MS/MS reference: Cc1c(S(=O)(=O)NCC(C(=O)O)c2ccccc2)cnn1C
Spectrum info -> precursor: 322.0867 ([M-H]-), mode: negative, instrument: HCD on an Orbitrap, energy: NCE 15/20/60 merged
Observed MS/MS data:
peakList:
  - [174.0341, 100, "C5H8N3O2S-"]
  - [77.9650, 43, "NO2S-"]
  - [95.0609, 17, "C5H7N2-"]
  - [78.9729, 3, "HNO2S-"]
